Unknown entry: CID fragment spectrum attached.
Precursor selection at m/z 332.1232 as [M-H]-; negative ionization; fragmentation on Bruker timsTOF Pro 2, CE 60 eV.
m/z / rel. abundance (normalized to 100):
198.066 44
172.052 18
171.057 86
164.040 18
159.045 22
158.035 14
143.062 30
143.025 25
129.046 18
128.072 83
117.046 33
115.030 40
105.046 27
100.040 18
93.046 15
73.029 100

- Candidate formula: C14H18F3N3O3
- Tentative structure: CC(C(=O)O)N(C(=O)CC(c1nccn1C)C(F)(F)F)C1CC1
- So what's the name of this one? 2-[N-cyclopropyl-4,4,4-trifluoro-3-(1-methyl-1H-imidazol-2-yl)butanamido]propanoic acid
